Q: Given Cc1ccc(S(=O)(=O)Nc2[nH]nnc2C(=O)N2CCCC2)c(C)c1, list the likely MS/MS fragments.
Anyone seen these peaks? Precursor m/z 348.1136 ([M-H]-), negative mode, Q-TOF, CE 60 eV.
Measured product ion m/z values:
m/z (Th)  I (%)  annotation
105.070  100  C8H9-
209.039  71
169.033  41  C8H9O2S-
121.065  16
63.962  14  O2S-
103.968  13
145.077  9
79.978  3
78.973  3  HNO2S-
110.023  3
